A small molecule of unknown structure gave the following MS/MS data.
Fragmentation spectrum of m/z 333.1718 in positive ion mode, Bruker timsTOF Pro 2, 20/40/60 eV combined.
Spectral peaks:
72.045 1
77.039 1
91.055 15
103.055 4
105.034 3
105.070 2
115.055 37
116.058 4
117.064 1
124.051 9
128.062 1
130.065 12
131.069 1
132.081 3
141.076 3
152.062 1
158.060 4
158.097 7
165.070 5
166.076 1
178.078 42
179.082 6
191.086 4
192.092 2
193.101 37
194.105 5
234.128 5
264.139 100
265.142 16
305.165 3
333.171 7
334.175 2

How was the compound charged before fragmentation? [M+H]+
Top-ranked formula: C20H20N4O
Structural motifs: amide; benzene ring
Structure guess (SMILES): O=C(CCn1ccnn1)N1CCc2ccccc2C1c1ccccc1
